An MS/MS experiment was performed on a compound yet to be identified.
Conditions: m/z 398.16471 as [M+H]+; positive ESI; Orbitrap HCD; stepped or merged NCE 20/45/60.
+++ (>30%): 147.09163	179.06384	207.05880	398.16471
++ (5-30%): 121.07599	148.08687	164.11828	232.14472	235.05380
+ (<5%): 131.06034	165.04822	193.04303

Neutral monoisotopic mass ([M+H]+): 398.16471 - 1.0073 = 397.1574 Da
Formula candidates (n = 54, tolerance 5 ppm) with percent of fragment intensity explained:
C11H25FN9O2PS +0.2 ppm, 100%
C20H23N5O2S +0.5 ppm, 100%
C19H25ClFN3O3 +1.5 ppm, 100%
C17H24FN5O3S -2.4 ppm, 100%
C18H28N3O3PS -3.7 ppm, 100%
Tie-break: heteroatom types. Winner C20H23N5O2S (+0.5 ppm, RDBE 12); runner-up C19H25ClFN3O3 needs more element kinds.
Annotated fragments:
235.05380 C11H11N2O2S+, loss of C9H13N3
207.05880 C10H11N2OS+, loss of C10H13N3O
179.06384 C9H11N2S+, loss of C11H13N3O2
147.09163 C9H11N2+, loss of C11H13N3O2S
121.07599 C7H9N2+, loss of C13H15N3O2S
Annotated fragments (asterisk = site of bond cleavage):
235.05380 *C(=O)CCCN1C(=O)CSc2ncccc21
207.05880 *CCCN1C(=O)CSc2ncccc21
147.09163 *CCN(CC*)c1ccccn1
It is 1-{4-OXO-4-[4-(PYRIDIN-2-YL)PIPERAZIN-1-YL]BUTYL}-1H,2H,3H-PYRIDO[2,3-B][1,4]THIAZIN-2-ONE, C20H23N5O2S; SMILES string O=C(CCCN1C(=O)CSc2ncccc21)N1CCN(c2ccccn2)CC1.
